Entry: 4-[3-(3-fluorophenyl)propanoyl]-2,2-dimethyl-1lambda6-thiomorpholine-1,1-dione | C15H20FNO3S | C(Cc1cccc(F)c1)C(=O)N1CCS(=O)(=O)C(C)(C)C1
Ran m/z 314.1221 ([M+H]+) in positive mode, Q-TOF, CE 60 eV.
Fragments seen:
m/z: 151.0565 123.0610 121.0455 110.9904 109.0453 103.0546 84.0809 77.0390
Abund: 4 29 4 4 29 100 6 42
